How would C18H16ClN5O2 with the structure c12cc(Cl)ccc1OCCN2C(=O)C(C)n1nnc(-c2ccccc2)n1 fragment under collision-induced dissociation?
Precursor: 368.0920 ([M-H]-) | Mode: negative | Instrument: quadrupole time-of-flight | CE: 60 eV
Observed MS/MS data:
No.	m/z	norm. int.
1	102.035	12
2	104.050	2
3	114.036	5
4	117.046	9
5	117.048	5
6	126.998	5
7	142.005	15
8	142.011	6
9	151.987	7
10	151.992	32
11	166.007	11
12	168.021	100
CCS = 183.6
